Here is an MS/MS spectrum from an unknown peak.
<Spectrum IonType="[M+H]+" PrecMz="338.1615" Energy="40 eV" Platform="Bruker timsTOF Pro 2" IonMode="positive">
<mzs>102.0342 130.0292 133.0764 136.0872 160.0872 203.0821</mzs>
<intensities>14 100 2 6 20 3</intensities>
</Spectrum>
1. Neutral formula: C18H19N5O2
2. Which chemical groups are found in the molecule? amide, methoxy, nitrile, benzene ring, pyrrolidine
3. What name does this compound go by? 4-[(2S,4R)-2-(3-cyclopropyl-1H-1,2,4-triazol-5-yl)-4-methoxypyrrolidine-1-carbonyl]benzonitrile
4. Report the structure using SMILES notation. COC1CC(c2nc(C3CC3)n[nH]2)N(C(=O)c2ccc(C#N)cc2)C1
